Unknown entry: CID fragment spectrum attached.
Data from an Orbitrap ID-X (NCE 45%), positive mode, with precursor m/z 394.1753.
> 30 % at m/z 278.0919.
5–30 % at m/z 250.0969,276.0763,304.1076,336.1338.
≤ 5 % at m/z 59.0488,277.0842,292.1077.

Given [M+H]+, one obtains M = 394.1753 - 1.0073 = 393.1680 Da.
Even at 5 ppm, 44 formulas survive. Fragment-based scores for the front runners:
C14H27N5O6S -0.5 ppm, 100%
C12H29FN3O8P +1.0 ppm, 100%
C22H23N3O4 -2.1 ppm, 100%
C11H25F2N5O8 +2.3 ppm, 100%
Coverage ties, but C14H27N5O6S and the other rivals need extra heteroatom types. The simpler C22H23N3O4 is right (-2.1 ppm; RDBE 13).
The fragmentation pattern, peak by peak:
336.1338 C19H18N3O3+, loss of C3H6O
304.1076 C18H14N3O2+, loss of C4H10O2
278.0919 C16H12N3O2+, loss of C6H12O2
276.0763 C16H10N3O2+, loss of C6H14O2
250.0969 C15H12N3O+, loss of C7H12O3
59.0488 C3H7O+, loss of C19H17N3O3
Portions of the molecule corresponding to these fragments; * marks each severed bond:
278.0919 *Oc1cc2ncnc(Nc3cccc(C#C)c3)c2cc1O*
276.0763 *Oc1cc2ncnc(Nc3cccc(C#C)c3)c2cc1O*
Hit: Erlotinib, C22H23N3O4, C#Cc1cccc(Nc2ncnc3cc(OCCOC)c(OCCOC)cc23)c1
